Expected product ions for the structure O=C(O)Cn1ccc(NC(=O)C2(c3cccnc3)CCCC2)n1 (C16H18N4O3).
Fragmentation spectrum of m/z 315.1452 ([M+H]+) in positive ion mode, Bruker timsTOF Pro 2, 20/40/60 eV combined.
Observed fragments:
Mz: [92.050, 96.056, 117.058, 118.066, 119.073, 122.035, 130.066, 131.073, 142.061, 144.081, 146.097, 315.146]
intensity: [27, 7, 7, 21, 15, 3, 4, 4, 2, 7, 77, 100]
annotation: ["C6H6N+", "C4H6N3+", "C8H7N+", "C8H8N+", "C8H9N+", "C5H4N3O+", "C9H8N+", "C9H9N+", "C5H8N3O2+", "C10H10N+", "C10H12N+", "C16H19N4O3+"]
CCS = 167.9
